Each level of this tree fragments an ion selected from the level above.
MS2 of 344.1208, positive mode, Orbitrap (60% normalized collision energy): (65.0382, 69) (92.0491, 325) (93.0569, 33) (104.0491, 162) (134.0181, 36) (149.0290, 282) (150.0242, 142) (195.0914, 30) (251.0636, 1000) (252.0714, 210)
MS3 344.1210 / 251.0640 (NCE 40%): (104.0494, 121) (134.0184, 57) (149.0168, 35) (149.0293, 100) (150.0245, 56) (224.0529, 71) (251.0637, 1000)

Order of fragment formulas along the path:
C21H18N3S+, minus C6H7N gives C15H11N2S+
Precursor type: [M+H]+. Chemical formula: C21H17N3S. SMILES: c1ccc(N=c2scc(-c3ccccc3)n2Cc2cccnc2)cc1.
